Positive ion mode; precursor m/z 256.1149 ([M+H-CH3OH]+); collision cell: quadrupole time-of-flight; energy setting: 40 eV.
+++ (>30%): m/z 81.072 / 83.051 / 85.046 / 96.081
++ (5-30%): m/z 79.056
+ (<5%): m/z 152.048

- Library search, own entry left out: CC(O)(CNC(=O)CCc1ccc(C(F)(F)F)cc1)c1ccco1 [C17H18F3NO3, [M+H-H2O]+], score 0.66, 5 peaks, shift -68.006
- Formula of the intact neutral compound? C14H19F2NO3
- SMILES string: COCC(NC(=O)C1CCC(F)(F)C1)c1ccc(C)o1
